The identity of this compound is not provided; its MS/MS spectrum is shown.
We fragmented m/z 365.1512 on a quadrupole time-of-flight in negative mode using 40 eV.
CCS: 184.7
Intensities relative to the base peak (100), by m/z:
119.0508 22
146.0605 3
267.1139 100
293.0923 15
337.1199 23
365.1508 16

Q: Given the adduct [M-H]-, what is the neutral mass? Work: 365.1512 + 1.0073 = 366.1585 Da.
formula_candidates=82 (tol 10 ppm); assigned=C21H22N2O4; error=+1.4 ppm; rdbe=12
Working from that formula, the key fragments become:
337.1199 C19H17N2O4-, loss of ethylene (C2H4)
293.0923 C17H13N2O3-, loss of C4H8O
267.1139 C16H15N2O2-, loss of C5H6O2
119.0508 C8H7O-, loss of C13H14N2O3
Cleaved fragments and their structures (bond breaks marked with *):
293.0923 *C(=O)Nc1cccc(C(=O)N2CCc3ccc(O)cc3C2)c1
267.1139 *Nc1cccc(C(=O)N2CCc3ccc(O)cc3C2)c1
These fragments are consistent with N-[3-(7-hydroxy-1,2,3,4-tetrahydroisoquinoline-2-carbonyl)phenyl]oxolane-2-carboxamide, C21H22N2O4 (O=C(Nc1cccc(C(=O)N2CCc3ccc(O)cc3C2)c1)C1CCCO1).
